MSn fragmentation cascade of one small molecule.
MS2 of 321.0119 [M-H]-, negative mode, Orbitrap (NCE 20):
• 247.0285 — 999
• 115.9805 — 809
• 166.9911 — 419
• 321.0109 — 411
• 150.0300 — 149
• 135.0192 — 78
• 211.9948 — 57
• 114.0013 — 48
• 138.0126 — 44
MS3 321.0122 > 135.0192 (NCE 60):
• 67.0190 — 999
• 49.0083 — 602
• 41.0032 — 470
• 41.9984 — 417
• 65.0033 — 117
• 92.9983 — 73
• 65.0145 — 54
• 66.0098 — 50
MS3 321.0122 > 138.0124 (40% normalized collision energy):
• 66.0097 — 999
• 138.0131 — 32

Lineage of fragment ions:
C12H9N4O3S2- -(C6H6N2OS2)-> C6H3N2O2-
Formula: C12H10N4O3S2
Smiles: Cc1csc(NC(=O)CSc2nnc(-c3ccco3)o2)n1
Name: 2-[[5-(furan-2-yl)-1,3,4-oxadiazol-2-yl]sulfanyl]-N-(4-methyl-1,3-thiazol-2-yl)acetamide
